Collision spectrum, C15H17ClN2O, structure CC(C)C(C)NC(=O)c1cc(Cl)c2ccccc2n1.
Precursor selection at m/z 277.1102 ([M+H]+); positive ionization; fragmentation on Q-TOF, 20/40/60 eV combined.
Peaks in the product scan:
277.1109 29 C15H18ClN2O+
207.0325 64 C10H8ClN2O+
191.0139 4 C10H6ClNO+
190.0060 17 C10H5ClNO+
189.0213 7 C10H6ClN2+
162.0109 100 C9H5ClN+
154.0401 4
127.0417 17 C9H5N+
126.0341 15 C9H4N+
71.0857 2 C5H11+
Ion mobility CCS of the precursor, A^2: 165.9
